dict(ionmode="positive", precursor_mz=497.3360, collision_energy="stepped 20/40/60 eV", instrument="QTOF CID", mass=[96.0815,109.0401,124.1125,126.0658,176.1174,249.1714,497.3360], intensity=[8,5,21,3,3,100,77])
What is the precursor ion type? [2M+H]+. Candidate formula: C13H20N4O. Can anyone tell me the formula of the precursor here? C26H41N8O2+. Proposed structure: C1CN2CCC1C(C)(NC(=O)c1ccn(C)n1)C2.
